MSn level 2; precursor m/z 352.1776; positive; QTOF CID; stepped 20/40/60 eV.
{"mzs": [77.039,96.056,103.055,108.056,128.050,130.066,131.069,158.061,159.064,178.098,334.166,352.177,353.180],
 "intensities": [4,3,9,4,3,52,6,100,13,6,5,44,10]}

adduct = [M+H]+
neutral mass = 351.1695
precursor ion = C19H22N5O2+
fragments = 334.166 C19H20N5O+, 178.098 C9H12N3O+, 158.061 C10H8NO+, 130.066 C9H8N+, 108.056 C5H6N3+, 96.056 C4H6N3+, 77.039 C6H5+
neutral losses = H2O (water) to 334.166
diagnostic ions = 77.039 = phenyl
formula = C19H21N5O2
rdbe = 12
groups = amide; aniline nitrogen; benzene ring; indole; pyrimidine
smiles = Cn1ccc2c(C(=O)NC3CCOCC3Nc3ccncn3)cccc21
